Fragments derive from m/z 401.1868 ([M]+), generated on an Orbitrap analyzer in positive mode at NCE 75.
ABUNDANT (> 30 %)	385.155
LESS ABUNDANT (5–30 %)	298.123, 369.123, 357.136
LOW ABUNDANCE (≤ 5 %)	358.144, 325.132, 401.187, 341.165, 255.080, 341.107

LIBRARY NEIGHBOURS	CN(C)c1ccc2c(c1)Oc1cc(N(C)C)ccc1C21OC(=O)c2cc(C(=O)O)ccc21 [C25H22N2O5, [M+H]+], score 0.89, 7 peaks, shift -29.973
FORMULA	C25H25N2O3+
SMILES	COC(=O)c1ccccc1-c1c2ccc(=[N+](C)C)cc-2oc2cc(N(C)C)ccc12
NAME	TMRM
